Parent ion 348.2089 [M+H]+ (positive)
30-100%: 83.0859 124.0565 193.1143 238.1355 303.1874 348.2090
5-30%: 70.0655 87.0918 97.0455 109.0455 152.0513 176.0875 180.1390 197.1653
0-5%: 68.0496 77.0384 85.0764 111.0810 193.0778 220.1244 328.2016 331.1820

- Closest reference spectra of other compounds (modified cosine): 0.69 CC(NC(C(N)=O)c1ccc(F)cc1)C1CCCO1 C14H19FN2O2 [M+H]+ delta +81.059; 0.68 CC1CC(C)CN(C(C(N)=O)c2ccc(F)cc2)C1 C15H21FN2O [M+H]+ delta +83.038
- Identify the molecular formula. C19H26FN3O2
- What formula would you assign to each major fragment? 303.1874 C18H24FN2O+; 238.1355 C12H17FN3O+; 193.1143 C11H14FN2+; 152.0513 C8H7FNO+; 124.0565 C7H7FN+; 109.0455 C7H6F+; 97.0455 C6H6F+; 83.0859 C6H11+
- What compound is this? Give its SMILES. NC(=O)C(NC1CCN(C(=O)C2CCCCC2)C1)c1ccc(F)cc1
- Instrument: Bruker timsTOF Pro 2
- Collision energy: 20/40/60 eV combined
- Collision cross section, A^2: 185.4
